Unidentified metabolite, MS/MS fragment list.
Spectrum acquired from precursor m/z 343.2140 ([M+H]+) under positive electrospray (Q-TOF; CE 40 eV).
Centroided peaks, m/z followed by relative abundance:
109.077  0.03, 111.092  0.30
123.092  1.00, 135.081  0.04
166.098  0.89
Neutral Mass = 342.2056
Precursor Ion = C19H27N4O2+
Fragments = 166.098 C8H12N3O+; 135.081 C9H11O+; 123.092 C7H11N2+; 111.092 C6H11N2+; 109.077 C6H9N2+
Formula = C19H26N4O2
Name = 2-methyl-2-phenyl-N-[(1,3,5-trimethyl-1H-pyrazol-4-yl)methyl]morpholine-4-carboxamide
Smiles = c1(CNC(=O)N2CCOC(C)(c3ccccc3)C2)c(C)nn(C)c1C
